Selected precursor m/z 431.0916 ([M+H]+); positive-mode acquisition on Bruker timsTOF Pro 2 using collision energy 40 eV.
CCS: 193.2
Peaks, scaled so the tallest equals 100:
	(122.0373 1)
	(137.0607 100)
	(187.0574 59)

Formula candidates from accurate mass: C18H20F2N2O4S2 (+2.5 ppm), C11H25Cl2FN4O6S (-2.9 ppm), C10H19ClF4N6O4S (+7.0 ppm), C21H14ClF3N4O (+8.1 ppm), C19H10F4N6O2 (+9.7 ppm); 317 CHNOPSFCl formulas within 10 ppm
Candidate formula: C18H20F2N2O4S2
Putative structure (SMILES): COc1cc(CSc2ccc(S(=O)(=O)N3CCCC3)cn2)ccc1OC(F)F
